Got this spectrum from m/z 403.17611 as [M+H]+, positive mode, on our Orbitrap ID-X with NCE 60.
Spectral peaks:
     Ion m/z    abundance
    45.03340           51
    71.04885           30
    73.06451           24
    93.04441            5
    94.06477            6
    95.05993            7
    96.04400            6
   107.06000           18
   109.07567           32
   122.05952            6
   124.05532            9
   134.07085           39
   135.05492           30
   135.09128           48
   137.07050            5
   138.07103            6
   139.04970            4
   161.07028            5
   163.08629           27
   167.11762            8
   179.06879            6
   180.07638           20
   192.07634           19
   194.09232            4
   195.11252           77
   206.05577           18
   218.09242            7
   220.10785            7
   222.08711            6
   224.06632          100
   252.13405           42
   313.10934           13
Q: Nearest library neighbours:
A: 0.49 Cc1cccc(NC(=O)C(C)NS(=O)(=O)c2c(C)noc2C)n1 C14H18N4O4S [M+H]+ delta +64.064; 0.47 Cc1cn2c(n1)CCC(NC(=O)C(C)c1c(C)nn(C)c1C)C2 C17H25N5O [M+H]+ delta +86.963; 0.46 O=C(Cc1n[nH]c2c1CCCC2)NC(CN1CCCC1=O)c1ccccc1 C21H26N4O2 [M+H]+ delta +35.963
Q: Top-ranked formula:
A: C20H23FN4O4
Q: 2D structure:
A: COCCCn1c(C(=O)Nc2ccc(C)c(F)c2)cc2c(=O)n(C)c(=O)n(C)c21
